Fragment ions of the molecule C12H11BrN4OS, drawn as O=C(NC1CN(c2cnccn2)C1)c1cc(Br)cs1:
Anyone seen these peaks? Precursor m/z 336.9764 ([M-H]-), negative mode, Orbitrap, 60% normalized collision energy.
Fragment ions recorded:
> 30 % at m/z 78.9182 119.0495 160.9057.
5–30 % at m/z 41.9980 172.9710.
